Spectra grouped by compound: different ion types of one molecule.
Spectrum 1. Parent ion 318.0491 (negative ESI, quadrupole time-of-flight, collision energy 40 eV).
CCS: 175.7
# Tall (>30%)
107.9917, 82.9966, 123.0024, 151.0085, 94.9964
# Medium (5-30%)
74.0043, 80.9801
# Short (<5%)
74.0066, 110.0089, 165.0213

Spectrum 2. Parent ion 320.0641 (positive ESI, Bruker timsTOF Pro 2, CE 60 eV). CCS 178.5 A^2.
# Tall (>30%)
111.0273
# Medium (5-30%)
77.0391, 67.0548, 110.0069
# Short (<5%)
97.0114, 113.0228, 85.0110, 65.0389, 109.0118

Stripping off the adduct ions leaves 319.0564 from 318.0491 as [M-H]-; 319.0568 from 320.0641 as [M+H]+.
Formula	C13H13N5OS2
Fragments	from the [M-H]- precursor, 151.0085 C5H3N4S-, 107.9917 C5H2NS-, 94.9964 C5H3S-, 82.9966 C4H3S-, 80.9801 C4HS-
Smiles	CC(NC(=O)Cn1nnc(-c2cccs2)n1)c1cccs1
